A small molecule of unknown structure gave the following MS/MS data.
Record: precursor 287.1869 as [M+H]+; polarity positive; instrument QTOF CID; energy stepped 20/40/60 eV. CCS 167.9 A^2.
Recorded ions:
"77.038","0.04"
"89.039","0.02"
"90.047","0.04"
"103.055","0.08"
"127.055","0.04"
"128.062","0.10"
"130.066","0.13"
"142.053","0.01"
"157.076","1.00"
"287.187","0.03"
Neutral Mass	286.1794
Precursor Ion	C16H23N4O+
Fragments	157.076 C10H9N2+; 130.066 C9H8N+; 128.062 C10H8+; 127.055 C10H7+; 103.055 C8H7+
Diagnostic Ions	77.038 = phenyl
Formula	C16H22N4O
Rdbe	8
Groups	secondary amine; tertiary amine; benzene ring; morpholine; pyrazole
Smiles	CN1CCOC(CNCc2ccc(-n3cccn3)cc2)C1
Name	[(4-methylmorpholin-2-yl)methyl]({[4-(1H-pyrazol-1-yl)phenyl]methyl})amine
